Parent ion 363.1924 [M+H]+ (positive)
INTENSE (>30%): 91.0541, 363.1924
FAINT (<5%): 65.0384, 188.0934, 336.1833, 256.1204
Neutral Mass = 362.1855
Formula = C20H22N6O
Smiles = O=C1CC(CNc2ncnc3c2ncn3C2CC2)CN1Cc1ccccc1
Instrument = Orbitrap ID-X
Collision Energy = NCE 20/45/60 merged
